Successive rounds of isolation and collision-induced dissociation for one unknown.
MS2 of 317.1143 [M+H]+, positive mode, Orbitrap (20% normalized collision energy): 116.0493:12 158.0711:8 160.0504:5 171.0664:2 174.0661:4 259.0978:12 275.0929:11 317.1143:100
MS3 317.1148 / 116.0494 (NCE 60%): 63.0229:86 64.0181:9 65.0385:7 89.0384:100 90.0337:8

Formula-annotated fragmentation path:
C17H13N6O+, minus C9H7N5O gives C8H6N+
Formula: C17H12N6O
Smiles: c1(N)nonc1-c1nc2ccccc2n1Cc1ccccc1C#N
